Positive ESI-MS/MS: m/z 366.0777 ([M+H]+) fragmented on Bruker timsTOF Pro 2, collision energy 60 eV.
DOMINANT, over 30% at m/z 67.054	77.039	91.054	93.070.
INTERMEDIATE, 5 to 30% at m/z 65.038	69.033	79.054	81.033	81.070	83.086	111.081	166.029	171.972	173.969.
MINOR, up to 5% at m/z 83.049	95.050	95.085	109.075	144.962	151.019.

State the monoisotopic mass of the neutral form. 365.0698. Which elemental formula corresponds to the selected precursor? C17H18Cl2N3O2+. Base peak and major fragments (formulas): 93.070 C7H9+; 91.054 C7H7+; 81.070 C6H9+; 77.039 C6H5+; 67.054 C5H7+. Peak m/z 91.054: C7H7+. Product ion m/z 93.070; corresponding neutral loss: C10H9Cl2N3O2. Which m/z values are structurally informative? 77.039 = phenyl. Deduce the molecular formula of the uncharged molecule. C17H17Cl2N3O2. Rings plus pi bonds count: 10. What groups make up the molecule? amide; benzene ring; pyrazole; aryl chloride. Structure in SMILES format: C(=O)(Nc1cnn(-c2ccc(Cl)cc2Cl)c1)C1(C)CC2CCC1O2.
